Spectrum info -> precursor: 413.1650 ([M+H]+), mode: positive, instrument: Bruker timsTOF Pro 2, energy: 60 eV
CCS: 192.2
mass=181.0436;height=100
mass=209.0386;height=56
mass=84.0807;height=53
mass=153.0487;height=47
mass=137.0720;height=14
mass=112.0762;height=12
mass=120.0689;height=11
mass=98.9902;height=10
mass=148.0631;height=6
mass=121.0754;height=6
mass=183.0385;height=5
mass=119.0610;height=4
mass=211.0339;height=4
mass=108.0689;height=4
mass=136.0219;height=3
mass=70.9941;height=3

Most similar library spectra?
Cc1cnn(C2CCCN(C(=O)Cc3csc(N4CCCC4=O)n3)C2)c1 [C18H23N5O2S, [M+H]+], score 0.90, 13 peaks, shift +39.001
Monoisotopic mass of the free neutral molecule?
412.1569
Candidate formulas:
C15H23F3N4O6 (+1.8 ppm), C21H24N4O3S (+2.0 ppm), C28H25ClO (-4.1 ppm); 155 CHNOPSFCl formulas within 10 ppm
What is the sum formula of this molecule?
C21H24N4O3S
DBE:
12
Resolved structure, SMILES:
O=C(Nc1ccccc1)C1CCCN(C(=O)Cc2csc(N3CCCC3=O)n2)C1
